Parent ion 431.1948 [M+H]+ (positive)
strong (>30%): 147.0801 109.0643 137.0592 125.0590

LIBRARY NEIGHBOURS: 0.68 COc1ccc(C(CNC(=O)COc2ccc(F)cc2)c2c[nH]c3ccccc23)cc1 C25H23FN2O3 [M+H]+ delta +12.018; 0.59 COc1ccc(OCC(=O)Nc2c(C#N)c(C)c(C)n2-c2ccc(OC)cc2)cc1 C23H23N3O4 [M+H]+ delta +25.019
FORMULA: C26H26N2O4
FRAGMENTS: 137.0592 C8H9O2+, 125.0590 C7H9O2+, 109.0643 C7H9O+
RDBE: 15
GROUPS: amide, methoxy, benzene ring, indole
SMILES: COc1ccc(OCC(=O)NCC(c2ccc(OC)cc2)c2c[nH]c3ccccc23)cc1
INSTRUMENT: Orbitrap ID-X
COLLISION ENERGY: 60% (normalized)
